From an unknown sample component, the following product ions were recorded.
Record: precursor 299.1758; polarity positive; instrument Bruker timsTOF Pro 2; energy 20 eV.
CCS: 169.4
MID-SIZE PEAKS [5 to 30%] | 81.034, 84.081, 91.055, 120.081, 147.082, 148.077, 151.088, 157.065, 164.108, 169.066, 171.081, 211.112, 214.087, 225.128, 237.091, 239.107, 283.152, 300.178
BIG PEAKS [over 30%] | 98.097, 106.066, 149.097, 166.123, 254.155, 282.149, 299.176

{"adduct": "[M+H]+", "formula": "C18H22N2O2", "smiles": "CC1CCN(C(=O)C(N)c2ccccc2)C(c2ccco2)C1"}
